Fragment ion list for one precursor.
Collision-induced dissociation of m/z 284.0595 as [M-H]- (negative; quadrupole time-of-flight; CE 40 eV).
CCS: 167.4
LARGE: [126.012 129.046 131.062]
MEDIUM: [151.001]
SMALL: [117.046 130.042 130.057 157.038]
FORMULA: C15H12ClN3O
SMILES: O=C(Cc1c[nH]c2ncccc12)Nc1cccc(Cl)c1
